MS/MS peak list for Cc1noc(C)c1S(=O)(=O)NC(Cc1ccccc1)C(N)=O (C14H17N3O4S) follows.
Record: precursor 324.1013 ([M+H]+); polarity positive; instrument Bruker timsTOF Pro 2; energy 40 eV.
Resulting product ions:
```
279.079		5
182.026		3
162.002		6 "C8H4NOS+"
160.006		80 "C5H6NO3S+"
130.066		5 "C9H8N+"
120.081		48 "C8H10N+"
119.992		4
119.073		15 "C8H9N+"
118.065		15 "C8H8N+"
117.996		100 "C3H4NO2S+"
103.055		7 "C8H7+"
98.060		8 "C5H8NO+"
97.052		15 "C5H7NO+"
91.055		8 "C7H7+"
```
CCS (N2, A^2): 169.3
